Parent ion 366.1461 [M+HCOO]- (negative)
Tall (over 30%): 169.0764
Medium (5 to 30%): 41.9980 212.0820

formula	C19H19N3O2
fragments	212.0820 C12H10N3O-; 169.0764 C11H9N2-; 41.9980 CNO-
diagnostic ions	41.9980 = cyanate
smiles	CC(NC(=O)OCc1ccccc1)c1ncc(-c2ccccc2)[nH]1
instrument	Orbitrap ID-X
collision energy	NCE 20%
